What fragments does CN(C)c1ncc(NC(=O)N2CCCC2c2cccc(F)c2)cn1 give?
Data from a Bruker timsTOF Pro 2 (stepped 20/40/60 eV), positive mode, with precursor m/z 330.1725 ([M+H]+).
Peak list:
330.173 35 C17H21FN5O+
166.093 14 C9H11FN2+
165.078 100 C7H9N4O+
163.062 9 C7H7N4O+
150.055 17 C6H6N4O+
149.077 3 C10H10F+
149.047 3 C6H5N4O+
122.036 14 C5H4N3O+
121.032 3 C7H4FN+
Collision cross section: 181.3
